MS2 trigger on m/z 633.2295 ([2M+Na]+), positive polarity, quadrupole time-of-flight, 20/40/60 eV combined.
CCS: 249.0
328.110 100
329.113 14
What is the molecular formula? C15H19N3O2S
Which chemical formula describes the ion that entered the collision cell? C30H38N6NaO4S2+
